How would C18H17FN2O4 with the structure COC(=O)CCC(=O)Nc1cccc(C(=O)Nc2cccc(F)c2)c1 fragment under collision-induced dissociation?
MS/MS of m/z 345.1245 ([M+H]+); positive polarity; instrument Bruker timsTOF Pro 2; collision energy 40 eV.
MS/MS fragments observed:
87.044 213 C4H7O2+
92.049 62 C6H6N+
94.065 82 C6H8N+
104.049 28 C7H6N+
115.039 405 C5H7O3+
120.045 328 C7H6NO+
132.045 240 C8H6NO+
138.035 45 C7H5FNO+
146.025 42
146.061 54
151.123 30
174.056 301
176.070 38 C10H10NO2+
177.103 91
202.051 999
231.093 85 C13H12FN2O+
CCS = 188.8
